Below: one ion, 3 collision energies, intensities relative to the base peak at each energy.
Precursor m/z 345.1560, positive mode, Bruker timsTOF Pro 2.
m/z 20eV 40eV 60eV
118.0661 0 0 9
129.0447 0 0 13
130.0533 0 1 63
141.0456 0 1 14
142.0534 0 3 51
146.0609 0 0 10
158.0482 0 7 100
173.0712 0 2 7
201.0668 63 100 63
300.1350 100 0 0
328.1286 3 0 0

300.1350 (C16H18N3O3+) rules the low-energy spectrum, and 158.0482 (C9H6N2O+) rules the high-energy one.
1. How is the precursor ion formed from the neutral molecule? [M+H]+
2. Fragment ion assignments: 300.1350 C16H18N3O3+; 201.0668 C11H9N2O2+; 158.0482 C9H6N2O+; 142.0534 C9H6N2+; 141.0456 C9H5N2+; 130.0533 C8H6N2+; 129.0447 C8H5N2+
3. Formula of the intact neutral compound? C17H20N4O4
4. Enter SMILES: COc1ccc(-n2ccc(C(=O)N3CC(OC)CC3C(N)=O)n2)cc1
5. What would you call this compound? (2S,4S)-4-methoxy-1-[1-(4-methoxyphenyl)-1H-pyrazole-3-carbonyl]pyrrolidine-2-carboxamide
